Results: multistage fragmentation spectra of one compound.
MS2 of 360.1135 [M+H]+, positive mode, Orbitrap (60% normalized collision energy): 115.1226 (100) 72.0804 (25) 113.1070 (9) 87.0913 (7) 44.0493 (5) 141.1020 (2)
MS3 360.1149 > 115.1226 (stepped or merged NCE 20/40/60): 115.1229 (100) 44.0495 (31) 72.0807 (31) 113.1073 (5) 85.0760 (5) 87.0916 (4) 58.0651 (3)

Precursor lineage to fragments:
C15H23ClN3O3S+ -(C9H8ClNO3S)-> C6H15N2+
Formula: C15H22ClN3O3S
Smiles: CCN1CCN(C(=O)NCCS(=O)(=O)c2ccc(Cl)cc2)CC1
